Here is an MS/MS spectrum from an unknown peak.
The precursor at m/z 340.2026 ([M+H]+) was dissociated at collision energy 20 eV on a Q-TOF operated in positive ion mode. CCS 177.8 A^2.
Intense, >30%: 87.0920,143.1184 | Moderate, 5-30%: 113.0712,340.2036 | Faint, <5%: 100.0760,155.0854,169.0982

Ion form [M+H]+; neutral M computed as 340.2026 - 1.0073 = 339.1953.
Filtering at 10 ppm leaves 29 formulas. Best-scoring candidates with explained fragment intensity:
C11H27FN7O2P +1.6 ppm, 100%
C20H25N3O2 +1.9 ppm, 100%
C10H23F2N9O2 +3.1 ppm, 100%
C17H29N3O2S -8.0 ppm, 100%
Result: C20H25N3O2 (+1.9 ppm, RDBE 10). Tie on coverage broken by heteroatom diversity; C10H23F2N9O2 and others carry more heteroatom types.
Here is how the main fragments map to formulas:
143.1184 C7H15N2O+, loss of C13H11NO
113.0712 C5H9N2O+, loss of C15H17NO
87.0920 C4H11N2+, loss of C16H15NO2
Result: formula C20H25N3O2, SMILES CCC(=O)N1CCN(C(=O)NCCc2cccc3ccccc23)CC1
